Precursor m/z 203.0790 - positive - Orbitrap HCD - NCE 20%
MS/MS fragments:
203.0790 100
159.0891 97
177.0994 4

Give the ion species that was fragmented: [M+Na]+
Candidate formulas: C9H12N2O2 (-0.5 ppm), C4H13ClN6 (+4.2 ppm)
Which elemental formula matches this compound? C9H12N2O2
What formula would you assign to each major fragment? 159.0891 C8H12N2Na+
Structure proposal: C1Cc2nc(C(=O)O)cn2C(C)C1
Structure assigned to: 5-Methyl-5H,6H,7H,8H-imidazo[1,2-a]pyridine-2-carboxylic acid
